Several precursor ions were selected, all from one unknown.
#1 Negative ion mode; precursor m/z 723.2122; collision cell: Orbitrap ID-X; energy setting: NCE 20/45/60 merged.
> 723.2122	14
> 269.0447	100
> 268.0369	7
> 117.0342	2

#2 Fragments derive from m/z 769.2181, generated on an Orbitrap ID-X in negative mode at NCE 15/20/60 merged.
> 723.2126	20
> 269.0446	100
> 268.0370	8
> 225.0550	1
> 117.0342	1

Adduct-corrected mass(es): 724.2195 from 723.2122 as [M-H]-; 724.2199 from 769.2181 as [M+HCOO]-.
- Which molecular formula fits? C33H40O18
- Fragment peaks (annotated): from the [M+HCOO]- precursor, 723.2126 C33H39O18-; 269.0446 C15H9O5-; 268.0370 C15H8O5-
- Name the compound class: Phenylpropanoids and polyketides > Flavonoids > Flavonoid glycosides
- So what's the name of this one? Ligustroflavone
- Predicted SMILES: CC1OC(OCC2OC(Oc3cc(O)c4c(=O)cc(-c5ccc(O)cc5)oc4c3)C(OC3OC(C)C(O)C(O)C3O)C(O)C2O)C(O)C(O)C1O
